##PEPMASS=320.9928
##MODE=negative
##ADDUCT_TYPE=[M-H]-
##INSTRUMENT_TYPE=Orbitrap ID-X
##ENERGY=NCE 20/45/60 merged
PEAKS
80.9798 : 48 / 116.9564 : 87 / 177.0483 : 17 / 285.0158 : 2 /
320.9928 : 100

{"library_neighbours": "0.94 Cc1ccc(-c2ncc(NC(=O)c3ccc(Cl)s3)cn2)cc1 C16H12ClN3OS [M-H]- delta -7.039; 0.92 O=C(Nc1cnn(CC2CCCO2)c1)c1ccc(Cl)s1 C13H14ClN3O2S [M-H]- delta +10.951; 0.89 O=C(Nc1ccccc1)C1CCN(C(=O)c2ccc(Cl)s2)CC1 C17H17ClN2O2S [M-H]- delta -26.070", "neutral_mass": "322.0001", "candidate_formulas": "C14H11ClN2OS2 (-0.2 ppm), C11H6N4O6S (-2.3 ppm), C11H12ClO7P (-2.6 ppm); 48 CHNOPSFCl formulas within 5 ppm", "formula": "C14H11ClN2OS2", "groups": "amide, benzene ring, thiophene, thiazole, aryl chloride", "smiles": "CCc1cccc2sc(NC(=O)c3ccc(Cl)s3)nc12"}
